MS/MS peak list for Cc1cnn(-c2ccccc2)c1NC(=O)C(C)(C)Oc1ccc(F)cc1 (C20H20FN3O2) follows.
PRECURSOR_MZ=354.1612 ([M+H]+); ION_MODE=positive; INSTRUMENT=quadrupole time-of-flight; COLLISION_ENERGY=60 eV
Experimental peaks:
77.039/0.171
91.055/0.216
92.050/0.231
105.071/0.282
117.059/0.156
118.064/0.128
119.062/0.162
128.052/0.129
130.066/0.750
144.079/0.134
145.077/0.372
157.077/0.262
158.083/0.188 (C10H10N2+)
172.088/1.000
184.088/0.159
198.104/0.174
214.135/0.230
